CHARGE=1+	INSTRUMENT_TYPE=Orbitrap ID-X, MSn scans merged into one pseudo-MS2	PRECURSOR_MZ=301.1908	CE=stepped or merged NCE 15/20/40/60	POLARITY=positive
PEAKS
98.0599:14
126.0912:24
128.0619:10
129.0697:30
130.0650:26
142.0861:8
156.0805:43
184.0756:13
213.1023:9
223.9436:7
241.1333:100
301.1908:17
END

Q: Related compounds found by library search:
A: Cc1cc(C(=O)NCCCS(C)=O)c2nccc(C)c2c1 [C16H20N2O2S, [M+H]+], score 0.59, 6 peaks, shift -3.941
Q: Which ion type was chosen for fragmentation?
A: [M+H]+
Q: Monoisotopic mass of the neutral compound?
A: 300.1838
Q: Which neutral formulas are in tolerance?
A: C18H24N2O2 (-0.8 ppm), C11H21FN8O (+4.3 ppm), C15H25FN2O3 (-4.7 ppm); 11 CHNOPSFCl formulas within 5 ppm
Q: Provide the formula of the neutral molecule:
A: C18H24N2O2
Q: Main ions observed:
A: 241.1333 C15H17N2O+, 156.0805 C11H10N+, 129.0697 C10H9+
Q: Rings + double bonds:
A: 8
Q: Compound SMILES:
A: CC(C)OCCCN1C(=O)CCC1c1c[nH]c2ccccc12
